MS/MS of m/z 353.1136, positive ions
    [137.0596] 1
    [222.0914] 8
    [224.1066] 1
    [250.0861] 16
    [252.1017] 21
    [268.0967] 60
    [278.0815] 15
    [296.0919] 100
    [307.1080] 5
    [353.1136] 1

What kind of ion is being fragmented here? [M+H]+
Which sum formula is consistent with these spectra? C19H16N2O5
Common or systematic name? Roxadustat
Q: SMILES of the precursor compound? Cc1nc(C(=O)NCC(=O)O)c(O)c2ccc(Oc3ccccc3)cc12
Instrument: Orbitrap ID-X
Which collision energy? 30% (normalized)
